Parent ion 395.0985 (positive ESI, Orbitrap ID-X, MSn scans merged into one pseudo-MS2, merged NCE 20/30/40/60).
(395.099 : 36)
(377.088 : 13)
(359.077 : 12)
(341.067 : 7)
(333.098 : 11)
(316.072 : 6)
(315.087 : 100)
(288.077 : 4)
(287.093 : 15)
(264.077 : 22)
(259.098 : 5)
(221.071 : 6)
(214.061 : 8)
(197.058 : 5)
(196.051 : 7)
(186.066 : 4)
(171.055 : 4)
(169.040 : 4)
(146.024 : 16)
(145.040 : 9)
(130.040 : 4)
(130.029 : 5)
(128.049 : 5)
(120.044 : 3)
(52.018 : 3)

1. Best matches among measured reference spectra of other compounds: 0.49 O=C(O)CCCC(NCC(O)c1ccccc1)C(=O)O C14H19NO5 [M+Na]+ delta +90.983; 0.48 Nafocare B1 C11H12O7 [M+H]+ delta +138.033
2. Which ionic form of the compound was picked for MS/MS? [M+H]+
3. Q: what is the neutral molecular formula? C19H14N4O6
4. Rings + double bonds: 15
5. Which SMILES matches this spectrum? O=C(O)c1cc(Nc2ccccc2C(=O)O)nc(Nc2ccccc2C(=O)O)n1
